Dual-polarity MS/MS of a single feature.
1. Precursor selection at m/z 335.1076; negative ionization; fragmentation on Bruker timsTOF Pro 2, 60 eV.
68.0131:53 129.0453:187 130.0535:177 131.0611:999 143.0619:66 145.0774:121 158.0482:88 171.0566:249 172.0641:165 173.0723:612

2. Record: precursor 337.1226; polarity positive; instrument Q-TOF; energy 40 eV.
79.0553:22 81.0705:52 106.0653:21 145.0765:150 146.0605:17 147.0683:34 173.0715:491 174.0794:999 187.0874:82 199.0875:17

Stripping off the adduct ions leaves 336.1149 from 335.1076 as [M-H]-; 336.1153 from 337.1226 as [M+H]+.
- What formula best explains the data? C16H20N2O4S
- Annotate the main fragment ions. from the [M+H]+ precursor, 174.0794 C10H10N2O+; 173.0715 C10H9N2O+; 145.0765 C9H9N2+; 81.0705 C6H9+
- Connectivity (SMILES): Cc1ccc(NS(=O)(=O)CC2CCCCO2)cc1-c1ncco1
